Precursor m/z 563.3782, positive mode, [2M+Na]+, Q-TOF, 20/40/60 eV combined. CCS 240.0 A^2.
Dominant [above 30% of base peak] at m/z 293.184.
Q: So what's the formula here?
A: C14H26N2O3
Q: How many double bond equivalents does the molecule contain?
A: 3
